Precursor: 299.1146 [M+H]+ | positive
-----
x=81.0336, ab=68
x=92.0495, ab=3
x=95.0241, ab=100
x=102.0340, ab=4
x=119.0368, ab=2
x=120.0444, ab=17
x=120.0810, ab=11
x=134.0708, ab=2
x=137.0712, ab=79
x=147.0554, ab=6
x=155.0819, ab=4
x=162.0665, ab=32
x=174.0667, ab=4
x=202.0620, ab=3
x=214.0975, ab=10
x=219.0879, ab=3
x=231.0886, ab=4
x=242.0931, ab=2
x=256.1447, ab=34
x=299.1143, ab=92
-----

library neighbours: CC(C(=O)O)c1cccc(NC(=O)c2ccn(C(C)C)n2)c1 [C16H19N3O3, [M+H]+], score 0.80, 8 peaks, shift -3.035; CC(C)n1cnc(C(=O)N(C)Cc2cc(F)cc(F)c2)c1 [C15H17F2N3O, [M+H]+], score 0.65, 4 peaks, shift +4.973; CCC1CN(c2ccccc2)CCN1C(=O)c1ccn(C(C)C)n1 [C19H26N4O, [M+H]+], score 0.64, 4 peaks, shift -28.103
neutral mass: 298.1066
formula: C15H14N4O3
fragments: 231.0886 C11H11N4O2+; 219.0879 C10H11N4O2+; 174.0667 C9H8N3O+; 162.0665 C8H8N3O+; 120.0810 C8H10N+; 120.0444 C7H6NO+; 102.0340 C7H4N+; 81.0336 C5H5O+
smiles: O=C(COc1ccccc1-c1nnc[nH]1)NCc1ccco1
instrument: Bruker timsTOF Pro 2
collision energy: 20/40/60 eV combined
ccs: 173.8
